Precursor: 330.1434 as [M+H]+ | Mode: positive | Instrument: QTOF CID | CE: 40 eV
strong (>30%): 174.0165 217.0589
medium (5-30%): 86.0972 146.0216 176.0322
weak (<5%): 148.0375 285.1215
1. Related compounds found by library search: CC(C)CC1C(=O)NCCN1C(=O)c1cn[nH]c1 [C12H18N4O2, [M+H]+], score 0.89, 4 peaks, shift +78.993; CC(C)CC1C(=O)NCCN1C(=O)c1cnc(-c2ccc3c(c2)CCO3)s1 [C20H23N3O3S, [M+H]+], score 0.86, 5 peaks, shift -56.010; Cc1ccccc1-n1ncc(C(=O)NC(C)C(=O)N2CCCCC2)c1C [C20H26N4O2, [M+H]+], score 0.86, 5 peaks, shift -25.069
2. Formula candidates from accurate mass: C11H20N7O3P (-1.2 ppm), C15H18F3N3O2 (+3.1 ppm), C14H29Cl2NOS (+4.4 ppm), C10H19ClF3N7 (+5.7 ppm), C12H19N5O6 (+7.9 ppm); 48 CHNOPSFCl formulas within 10 ppm
3. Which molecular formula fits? C15H18F3N3O2
4. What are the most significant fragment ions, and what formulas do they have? 217.0589 C9H8F3N2O+, 176.0322 C7H5F3NO+, 174.0165 C7H3F3NO+, 146.0216 C6H3F3N+, 86.0972 C5H12N+
5. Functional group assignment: amide, lactam, pyridine, piperazine, trifluoromethyl
6. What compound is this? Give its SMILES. CC(C)CC1C(=O)NCCN1C(=O)c1cncc(C(F)(F)F)c1
